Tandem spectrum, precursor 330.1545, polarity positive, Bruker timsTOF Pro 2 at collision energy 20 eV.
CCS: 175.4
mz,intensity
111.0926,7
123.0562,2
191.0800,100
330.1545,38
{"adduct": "[M+H]+", "neutral_mass": "329.1463", "candidate_formulas": "C10H24ClN5O5 (+1.9 ppm), C14H18F3N5O (+2.7 ppm), C12H23N7S2 (+4.8 ppm), C15H27Cl2F2N (-5.0 ppm); 39 CHNOPSFCl formulas within 10 ppm", "formula": "C14H18F3N5O", "precursor_ion": "C14H19F3N5O+", "smiles": "C(C)n1ccc(C(=O)NC(c2c(C)nn(C)c2C)C(F)(F)F)n1"}
